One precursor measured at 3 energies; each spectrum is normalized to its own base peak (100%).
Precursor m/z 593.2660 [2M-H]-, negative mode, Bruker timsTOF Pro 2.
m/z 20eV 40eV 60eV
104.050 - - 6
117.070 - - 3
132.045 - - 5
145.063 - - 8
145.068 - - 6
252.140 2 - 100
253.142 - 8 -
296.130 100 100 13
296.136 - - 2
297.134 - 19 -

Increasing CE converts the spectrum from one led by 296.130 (C18H18NO3-) to one led by 252.140 (C17H18NO-).
- Assigned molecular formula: C18H19NO3
- Deduced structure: c1(C(=O)O)cccc(CNC(=O)CCc2cccc(C)c2)c1
